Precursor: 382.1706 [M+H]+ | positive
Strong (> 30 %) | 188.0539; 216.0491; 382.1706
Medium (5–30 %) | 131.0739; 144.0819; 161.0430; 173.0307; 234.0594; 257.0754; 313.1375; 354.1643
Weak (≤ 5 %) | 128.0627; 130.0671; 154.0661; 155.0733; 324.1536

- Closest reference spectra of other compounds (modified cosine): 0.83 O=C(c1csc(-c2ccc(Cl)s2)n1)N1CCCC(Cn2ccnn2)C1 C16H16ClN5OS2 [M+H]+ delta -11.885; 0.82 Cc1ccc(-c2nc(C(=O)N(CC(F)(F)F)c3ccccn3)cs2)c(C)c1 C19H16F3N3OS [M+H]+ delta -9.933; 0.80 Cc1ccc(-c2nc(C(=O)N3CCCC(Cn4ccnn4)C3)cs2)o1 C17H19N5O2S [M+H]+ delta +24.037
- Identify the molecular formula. C20H23N5OS
- For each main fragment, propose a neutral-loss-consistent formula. 313.1375 C18H21N2OS+, 234.0594 C10H10N4OS+, 216.0491 C12H10NOS+, 188.0539 C11H10NS+, 173.0307 C10H7NS+
- Canonical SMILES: Cc1ccc(-c2nc(C(=O)N3CCCC(Cn4ccnn4)C3)cs2)c(C)c1
- Name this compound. 1-[2-(2,4-dimethylphenyl)-1,3-thiazole-4-carbonyl]-3-[(1H-1,2,3-triazol-1-yl)methyl]piperidine
- Which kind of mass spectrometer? Bruker timsTOF Pro 2
- Collision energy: 20/40/60 eV combined
- CCS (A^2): 188.2
